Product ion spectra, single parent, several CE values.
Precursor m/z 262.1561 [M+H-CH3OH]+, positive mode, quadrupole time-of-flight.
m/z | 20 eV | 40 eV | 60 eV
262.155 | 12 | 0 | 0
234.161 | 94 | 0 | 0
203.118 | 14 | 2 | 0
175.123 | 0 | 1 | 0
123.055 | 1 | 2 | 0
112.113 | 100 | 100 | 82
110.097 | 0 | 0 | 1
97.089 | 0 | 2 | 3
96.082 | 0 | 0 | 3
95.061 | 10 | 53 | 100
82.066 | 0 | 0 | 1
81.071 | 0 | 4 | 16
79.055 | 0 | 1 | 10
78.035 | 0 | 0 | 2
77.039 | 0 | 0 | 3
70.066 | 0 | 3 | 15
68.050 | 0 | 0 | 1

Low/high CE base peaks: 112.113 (C7H14N+) / 95.061 (C5H7N2+).
Exercise: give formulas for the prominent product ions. 234.161 C13H20N3O+, 203.118 C12H15N2O+, 112.113 C7H14N+, 95.061 C5H7N2+, 81.071 C6H9+, 79.055 C6H7+, 70.066 C4H8N+
Determine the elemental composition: C15H23N3O3
Suggested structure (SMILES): COC(=O)C1(N(C)C(=O)Cc2cc(C)[nH]n2)CCCCC1
